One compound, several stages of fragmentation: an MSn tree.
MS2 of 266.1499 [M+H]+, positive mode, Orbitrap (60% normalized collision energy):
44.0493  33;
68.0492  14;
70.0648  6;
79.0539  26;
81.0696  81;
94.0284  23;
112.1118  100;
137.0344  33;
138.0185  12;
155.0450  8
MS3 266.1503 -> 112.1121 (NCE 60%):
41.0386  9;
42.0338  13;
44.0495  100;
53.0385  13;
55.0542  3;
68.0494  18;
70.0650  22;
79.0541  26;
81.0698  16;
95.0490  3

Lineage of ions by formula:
C13H20N3O3+ -(C6H6N2O3)-> C7H14N+
Formula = C13H19N3O3
Smiles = CN(CC1(O)CCCC1)C(=O)c1cc(C(N)=O)c[nH]1
